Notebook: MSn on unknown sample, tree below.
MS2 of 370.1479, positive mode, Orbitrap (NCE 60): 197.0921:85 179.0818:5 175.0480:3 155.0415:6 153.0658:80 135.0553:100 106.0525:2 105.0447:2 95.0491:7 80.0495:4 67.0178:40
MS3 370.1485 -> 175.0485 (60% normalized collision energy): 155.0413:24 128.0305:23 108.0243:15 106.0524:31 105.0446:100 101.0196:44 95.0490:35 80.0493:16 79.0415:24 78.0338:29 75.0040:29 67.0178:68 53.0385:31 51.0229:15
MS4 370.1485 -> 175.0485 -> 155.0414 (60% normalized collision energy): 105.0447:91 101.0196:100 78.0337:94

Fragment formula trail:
C16H19F3N5O2+ -(C9H13N3O2)-> C7H6F3N2+ -(FH)-> C7H5F2N2+
Ion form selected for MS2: [M+H]+. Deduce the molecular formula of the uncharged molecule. C16H18F3N5O2. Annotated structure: n1[nH]c2c(c1C(=O)N1CCc3[nH]nc(C(F)(F)F)c3C1)CC(C)OC2C.
